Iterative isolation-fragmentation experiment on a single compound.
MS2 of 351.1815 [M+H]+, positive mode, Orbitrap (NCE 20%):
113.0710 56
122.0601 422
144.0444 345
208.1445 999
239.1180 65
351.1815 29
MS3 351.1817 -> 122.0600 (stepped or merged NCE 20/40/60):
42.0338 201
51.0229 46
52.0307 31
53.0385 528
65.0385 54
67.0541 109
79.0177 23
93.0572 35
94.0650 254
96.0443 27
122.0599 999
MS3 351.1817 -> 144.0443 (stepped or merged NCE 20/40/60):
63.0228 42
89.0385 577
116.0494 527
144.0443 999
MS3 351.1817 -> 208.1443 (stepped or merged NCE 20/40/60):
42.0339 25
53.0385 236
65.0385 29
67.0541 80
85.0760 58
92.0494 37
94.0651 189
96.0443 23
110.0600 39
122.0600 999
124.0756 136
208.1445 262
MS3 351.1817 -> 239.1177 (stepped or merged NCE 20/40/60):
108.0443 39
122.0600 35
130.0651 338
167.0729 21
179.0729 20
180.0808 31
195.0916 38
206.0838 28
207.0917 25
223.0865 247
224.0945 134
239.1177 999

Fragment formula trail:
C20H23N4O2+ -(C13H15N3O)-> C7H8NO+
C20H23N4O2+ -(C11H17N3O)-> C9H6NO+
C20H23N4O2+ -(C9H5NO)-> C11H18N3O+
{"formula": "C20H22N4O2", "smiles": "COc1ccc(CN2CCN(C(=O)c3c[nH]c4ccccc34)CC2)cn1", "name": "3-{4-[(6-METHOXYPYRIDIN-3-YL)METHYL]PIPERAZINE-1-CARBONYL}-1H-INDOLE"}
